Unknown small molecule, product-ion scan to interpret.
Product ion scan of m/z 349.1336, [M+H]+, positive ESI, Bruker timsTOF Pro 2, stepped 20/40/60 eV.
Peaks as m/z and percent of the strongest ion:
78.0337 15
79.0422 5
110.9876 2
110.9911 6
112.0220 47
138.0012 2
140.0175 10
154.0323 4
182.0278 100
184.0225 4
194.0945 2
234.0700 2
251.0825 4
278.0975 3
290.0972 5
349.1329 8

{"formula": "C16H20N4O3S", "name": "N-({5-[2-(5-ethyl-1,2,4-oxadiazol-3-yl)pyrrolidine-1-carbonyl]thiophen-2-yl}methyl)acetamide", "smiles": "CCc1nc(C2CCCN2C(=O)c2ccc(CNC(C)=O)s2)no1"}
